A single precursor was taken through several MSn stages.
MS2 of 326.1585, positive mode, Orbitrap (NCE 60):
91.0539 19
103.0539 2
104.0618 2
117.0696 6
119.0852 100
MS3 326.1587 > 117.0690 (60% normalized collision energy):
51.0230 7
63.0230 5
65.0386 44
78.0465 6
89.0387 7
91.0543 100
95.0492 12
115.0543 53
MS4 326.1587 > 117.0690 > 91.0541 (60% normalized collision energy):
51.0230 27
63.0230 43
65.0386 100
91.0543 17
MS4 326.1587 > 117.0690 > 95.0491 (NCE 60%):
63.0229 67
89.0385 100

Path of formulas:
C15H19F3N5+ -(C6H10F3N5)-> C9H9+ -(C2H2)-> C7H7+
Question: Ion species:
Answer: [M+H]+
Question: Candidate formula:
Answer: C15H18F3N5
Question: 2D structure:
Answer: Cc1cccc(C)c1Cn1nnc(C2(C(F)(F)F)CCCN2)n1
